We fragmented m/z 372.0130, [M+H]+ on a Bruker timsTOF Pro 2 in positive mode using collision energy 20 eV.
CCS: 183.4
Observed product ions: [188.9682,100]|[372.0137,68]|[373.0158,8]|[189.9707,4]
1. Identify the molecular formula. C15H14ClNO4S2
2. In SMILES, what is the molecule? CC1CN(C(=O)c2ccc(S(C)(=O)=O)s2)c2cccc(Cl)c2O1
